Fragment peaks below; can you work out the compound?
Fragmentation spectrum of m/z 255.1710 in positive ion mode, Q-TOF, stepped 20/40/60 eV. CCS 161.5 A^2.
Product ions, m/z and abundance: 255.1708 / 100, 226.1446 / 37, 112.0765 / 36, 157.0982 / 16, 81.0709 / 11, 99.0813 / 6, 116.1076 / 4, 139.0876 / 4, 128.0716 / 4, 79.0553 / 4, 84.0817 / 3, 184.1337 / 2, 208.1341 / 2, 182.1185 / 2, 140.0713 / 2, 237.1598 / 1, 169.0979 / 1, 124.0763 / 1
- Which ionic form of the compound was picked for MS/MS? [M+H]+
- Candidate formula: C13H22N2O3
- Elucidated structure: CC1(C(=O)NC2CCCOCC2)CCC(=O)NC1
